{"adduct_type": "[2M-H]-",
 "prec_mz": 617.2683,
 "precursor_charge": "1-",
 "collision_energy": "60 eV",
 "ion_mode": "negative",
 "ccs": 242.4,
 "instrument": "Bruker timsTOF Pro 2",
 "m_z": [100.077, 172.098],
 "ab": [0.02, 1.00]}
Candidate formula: C16H20FNO4
Known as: 3-[2-(2-fluorophenyl)-N-(oxan-4-yl)acetamido]propanoic acid
Report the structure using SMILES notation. O=C(O)CCN(C(=O)Cc1ccccc1F)C1CCOCC1
